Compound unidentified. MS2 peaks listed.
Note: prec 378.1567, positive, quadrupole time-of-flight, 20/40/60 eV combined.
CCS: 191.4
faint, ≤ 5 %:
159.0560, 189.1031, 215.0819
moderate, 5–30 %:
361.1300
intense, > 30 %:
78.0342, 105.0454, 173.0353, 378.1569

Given [M+H]+, one obtains M = 378.1567 - 1.0073 = 377.1494 Da.
Within 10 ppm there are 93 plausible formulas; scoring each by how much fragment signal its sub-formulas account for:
C17H20FN5O4 -1.3 ppm, 100%
C20H19N5O3 +1.7 ppm, 100%
C18H24N3O4P -2.7 ppm, 100%
C19H24ClN3O3 -3.2 ppm, 100%
Tied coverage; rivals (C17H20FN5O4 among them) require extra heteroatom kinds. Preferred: C20H19N5O3, +1.7 ppm, RDBE 14.
Key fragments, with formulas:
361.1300 C20H17N4O3+, loss of ammonia (H3N)
173.0353 C9H5N2O2+, loss of C11H15N3O
159.0560 C9H7N2O+, loss of C11H13N3O2
105.0454 C6H5N2+, loss of C14H15N3O3
Cleaved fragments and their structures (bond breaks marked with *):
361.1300 *C(=O)c1ccc(N2CCCC2)c(NC(=O)c2cnc3ccccn3c2=O)c1
173.0353 *C(=O)c1cnc2ccccn2c1=O
The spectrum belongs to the C20H19N5O3 compound O=c1c(C(=O)Nc2cc(C(N)=O)ccc2N2CCCC2)cnc2ccccn12.
